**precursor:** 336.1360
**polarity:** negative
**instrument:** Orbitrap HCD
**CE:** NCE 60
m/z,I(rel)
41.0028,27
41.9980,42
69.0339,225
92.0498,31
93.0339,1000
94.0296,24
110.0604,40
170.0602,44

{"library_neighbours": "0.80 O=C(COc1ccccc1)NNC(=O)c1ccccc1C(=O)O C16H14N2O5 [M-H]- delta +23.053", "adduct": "[M-H]-", "neutral_mass": "337.1426", "formula": "C19H19N3O3", "fragments": "110.0604 C6H8NO-, 41.9980 CNO-", "rdbe": "12", "groups": "amide; benzene ring; pyridine", "smiles": "O=C(Cc1c(C)noc1C)NCc1cccnc1Oc1ccccc1", "name": "2-(3,5-DIMETHYL-1,2-OXAZOL-4-YL)-N-[(2-PHENOXYPYRIDIN-3-YL)METHYL]ACETAMIDE"}
